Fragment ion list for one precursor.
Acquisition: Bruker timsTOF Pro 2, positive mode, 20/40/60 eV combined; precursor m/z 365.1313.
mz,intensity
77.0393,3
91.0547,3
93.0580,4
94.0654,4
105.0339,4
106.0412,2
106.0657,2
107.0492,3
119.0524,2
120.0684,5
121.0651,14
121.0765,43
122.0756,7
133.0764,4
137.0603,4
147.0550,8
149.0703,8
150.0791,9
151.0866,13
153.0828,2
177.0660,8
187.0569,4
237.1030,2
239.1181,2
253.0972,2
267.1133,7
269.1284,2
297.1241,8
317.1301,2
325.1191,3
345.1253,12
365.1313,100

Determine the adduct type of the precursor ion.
[M+H]+
Provide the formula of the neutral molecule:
C18H18F2N2O4
Connectivity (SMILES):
COc1ccc(CC(=O)Nc2cnc3c(c2)COCC3)cc1OC(F)F
